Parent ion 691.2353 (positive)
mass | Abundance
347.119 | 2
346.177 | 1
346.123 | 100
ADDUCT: [2M+H]+
FORMULA: C17H19N3O3S
INSTRUMENT: Bruker timsTOF Pro 2
COLLISION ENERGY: 20 eV
CCS: 254.9
